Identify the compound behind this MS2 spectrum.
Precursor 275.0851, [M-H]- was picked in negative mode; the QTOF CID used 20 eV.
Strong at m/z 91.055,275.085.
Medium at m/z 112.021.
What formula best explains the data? C14H16N2O2S. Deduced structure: Cc1ncc(CN(C)Cc2ccccc2C(=O)O)s1.
